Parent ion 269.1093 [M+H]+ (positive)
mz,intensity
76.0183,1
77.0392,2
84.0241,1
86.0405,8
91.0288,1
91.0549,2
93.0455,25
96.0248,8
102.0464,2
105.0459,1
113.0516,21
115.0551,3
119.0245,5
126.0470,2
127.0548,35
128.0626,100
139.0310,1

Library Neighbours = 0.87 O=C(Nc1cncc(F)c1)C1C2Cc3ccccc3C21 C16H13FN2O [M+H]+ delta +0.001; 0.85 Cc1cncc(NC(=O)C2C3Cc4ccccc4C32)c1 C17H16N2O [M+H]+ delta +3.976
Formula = C16H13FN2O
Rdbe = 11
Smiles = O=C(Nc1ccc(F)nc1)C1C2Cc3ccccc3C21
Instrument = Bruker timsTOF Pro 2
Collision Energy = 60 eV
